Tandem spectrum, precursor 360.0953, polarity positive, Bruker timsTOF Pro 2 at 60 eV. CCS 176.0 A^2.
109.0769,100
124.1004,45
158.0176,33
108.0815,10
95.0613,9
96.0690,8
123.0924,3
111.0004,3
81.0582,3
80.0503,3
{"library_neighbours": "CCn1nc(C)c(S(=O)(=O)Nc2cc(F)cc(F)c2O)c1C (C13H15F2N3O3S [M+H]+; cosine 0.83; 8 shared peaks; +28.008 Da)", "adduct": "[M+H]+", "candidate_formulas": "C15H19ClFN3O2S (+2.7 ppm), C10H19ClF5N3OS (+6.3 ppm), C16H11F6N3 (+6.4 ppm); 106 CHNOPSFCl formulas within 10 ppm", "formula": "C15H19ClFN3O2S", "fragments": "124.1004 C7H12N2+; 96.0690 C5H8N2+", "groups": "aniline nitrogen; sulfonamide; benzene ring; pyrazole; aryl fluoride; aryl chloride", "smiles": "CCN(c1ccc(Cl)cc1F)S(=O)(=O)c1c(C)nn(CC)c1C", "name": "N-(4-chloro-2-fluorophenyl)-N,1-diethyl-3,5-dimethyl-1H-pyrazole-4-sulfonamide"}
